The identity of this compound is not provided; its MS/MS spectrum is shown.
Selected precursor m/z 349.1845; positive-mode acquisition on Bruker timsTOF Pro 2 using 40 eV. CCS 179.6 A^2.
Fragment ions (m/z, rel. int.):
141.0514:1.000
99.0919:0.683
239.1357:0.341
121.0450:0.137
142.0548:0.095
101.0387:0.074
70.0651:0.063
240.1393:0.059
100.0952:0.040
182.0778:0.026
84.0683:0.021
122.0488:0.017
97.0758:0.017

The [M+H]+ assignment implies a neutral mass of 349.1845 - 1.0073 = 348.1772 Da.
formula_candidates=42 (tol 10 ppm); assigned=C18H22F2N4O; error=+3.0 ppm; rdbe=9
Main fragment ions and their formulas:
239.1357 C13H17F2N2+, loss of C5H6N2O
141.0514 C8H7F2+, loss of C10H16N4O
121.0450 C8H6F+, loss of C10H17FN4O
101.0387 C8H5+, loss of C10H18F2N4O
99.0919 C5H11N2+, loss of C13H12F2N2O
70.0651 C4H8N+, loss of C14H15F2N3O
Verdict: 1-[(5-cyclopropyl-1,3,4-oxadiazol-2-yl)methyl]-4-[1-(2,4-difluorophenyl)ethyl]piperazine, formula C18H22F2N4O, SMILES CC(c1ccc(F)cc1F)N1CCN(Cc2nnc(C3CC3)o2)CC1.
